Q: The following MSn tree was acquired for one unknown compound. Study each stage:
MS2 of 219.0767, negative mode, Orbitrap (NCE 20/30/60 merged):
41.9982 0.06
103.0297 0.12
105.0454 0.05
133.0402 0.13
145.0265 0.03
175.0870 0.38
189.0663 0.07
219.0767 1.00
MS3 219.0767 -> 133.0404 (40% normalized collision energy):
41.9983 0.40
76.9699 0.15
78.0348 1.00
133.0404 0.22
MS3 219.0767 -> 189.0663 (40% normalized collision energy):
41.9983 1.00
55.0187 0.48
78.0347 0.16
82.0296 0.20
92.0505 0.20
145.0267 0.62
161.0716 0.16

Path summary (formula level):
C11H11N2O3- -(C4H6O2)-> C7H5N2O-
C11H11N2O3- -(CH2O)-> C10H9N2O2-
What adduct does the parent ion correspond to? [M-H]-
Q: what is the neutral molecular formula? C11H12N2O3
In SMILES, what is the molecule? O=C(O)C1CC(=O)N(Cc2cccnc2)C1
